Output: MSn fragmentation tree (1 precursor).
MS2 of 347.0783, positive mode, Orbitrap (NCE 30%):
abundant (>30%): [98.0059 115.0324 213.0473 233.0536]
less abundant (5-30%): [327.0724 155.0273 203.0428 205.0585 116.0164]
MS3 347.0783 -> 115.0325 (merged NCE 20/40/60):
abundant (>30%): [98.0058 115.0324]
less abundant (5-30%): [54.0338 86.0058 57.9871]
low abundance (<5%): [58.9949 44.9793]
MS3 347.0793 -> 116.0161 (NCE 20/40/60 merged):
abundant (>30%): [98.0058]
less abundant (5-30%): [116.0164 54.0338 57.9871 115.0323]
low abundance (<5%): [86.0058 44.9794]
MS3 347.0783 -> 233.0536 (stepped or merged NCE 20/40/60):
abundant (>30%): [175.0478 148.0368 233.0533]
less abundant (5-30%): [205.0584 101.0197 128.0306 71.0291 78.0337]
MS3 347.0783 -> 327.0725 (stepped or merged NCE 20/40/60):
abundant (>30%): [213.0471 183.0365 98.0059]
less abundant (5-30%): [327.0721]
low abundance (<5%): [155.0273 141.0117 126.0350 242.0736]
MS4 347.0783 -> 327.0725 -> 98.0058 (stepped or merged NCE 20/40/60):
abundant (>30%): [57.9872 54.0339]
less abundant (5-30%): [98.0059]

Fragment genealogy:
C13H14F3N4O2S+ -(C9H7F3N2O2)-> C4H7N2S+
C13H14F3N4O2S+ -(C4H6N2S)-> C9H8F3N2O2+
C13H14F3N4O2S+ -(FH)-> C13H13F2N4O2S+ -(C9H9F2N3O2)-> C4H4NS+
Q: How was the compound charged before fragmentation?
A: [M+H]+
Q: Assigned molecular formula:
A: C13H13F3N4O2S
Q: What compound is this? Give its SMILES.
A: O=C(Cn1nc(C(F)(F)F)c2c1CCOC2)NCc1nccs1
Q: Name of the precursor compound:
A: N-[(1,3-thiazol-2-yl)methyl]-2-[3-(trifluoromethyl)-1H,4H,6H,7H-pyrano[4,3-c]pyrazol-1-yl]acetamide
